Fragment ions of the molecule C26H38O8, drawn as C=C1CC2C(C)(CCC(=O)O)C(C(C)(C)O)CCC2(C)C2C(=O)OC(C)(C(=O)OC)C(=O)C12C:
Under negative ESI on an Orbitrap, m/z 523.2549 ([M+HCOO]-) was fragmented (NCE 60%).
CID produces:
# 30-100%
57.0342, 59.0134, 85.0292, 243.1741, 361.2361
# 5-30%
71.0135, 181.0505, 283.1682, 287.1631, 329.1733, 341.2098
